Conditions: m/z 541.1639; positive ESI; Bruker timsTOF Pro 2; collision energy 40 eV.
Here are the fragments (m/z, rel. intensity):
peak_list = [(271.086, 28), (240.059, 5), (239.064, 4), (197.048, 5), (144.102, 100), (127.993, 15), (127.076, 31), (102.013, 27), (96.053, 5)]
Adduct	[2M+H]+
Formula	C10H14N4O3S
Name	methyl 2-(1-{[(1,3,4-thiadiazol-2-yl)carbamoyl]amino}cyclobutyl)acetate
Smiles	COC(=O)CC1(NC(=O)Nc2nncs2)CCC1
